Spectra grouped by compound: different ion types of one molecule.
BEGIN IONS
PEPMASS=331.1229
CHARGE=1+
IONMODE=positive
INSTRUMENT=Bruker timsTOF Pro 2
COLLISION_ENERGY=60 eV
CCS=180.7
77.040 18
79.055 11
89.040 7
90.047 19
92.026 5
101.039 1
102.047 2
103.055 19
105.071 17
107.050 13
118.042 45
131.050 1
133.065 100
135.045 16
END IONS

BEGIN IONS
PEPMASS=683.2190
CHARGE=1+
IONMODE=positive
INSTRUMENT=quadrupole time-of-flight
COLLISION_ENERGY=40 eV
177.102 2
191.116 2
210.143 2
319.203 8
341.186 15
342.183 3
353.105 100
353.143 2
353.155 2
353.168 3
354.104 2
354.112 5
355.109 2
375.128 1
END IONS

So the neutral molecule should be 330.1156 from 331.1229 as [M+H]+; 330.1149 from 683.2190 as [2M+Na]+.
formula	C16H18N4O2S
fragments	from the [M+H]+ precursor, 107.050 C7H7O+; 90.047 C7H6+; 89.040 C7H5+; 79.055 C6H7+; 77.040 C6H5+
name	4-ethyl-3-({[5-(3-methoxyphenyl)-1,3-oxazol-2-yl]methyl}sulfanyl)-5-methyl-4H-1,2,4-triazole
smiles	CCn1c(C)nnc1SCc1ncc(-c2cccc(OC)c2)o1
